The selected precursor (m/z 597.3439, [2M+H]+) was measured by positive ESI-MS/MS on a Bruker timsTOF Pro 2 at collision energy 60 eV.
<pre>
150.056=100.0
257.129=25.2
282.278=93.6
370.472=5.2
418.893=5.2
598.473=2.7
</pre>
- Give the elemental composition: C18H22N2O2
- Rings/DBs: 9
- Identify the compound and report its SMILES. Cc1cccc(C(C)C)c1NC(=O)c1coc(C2CCC2)n1
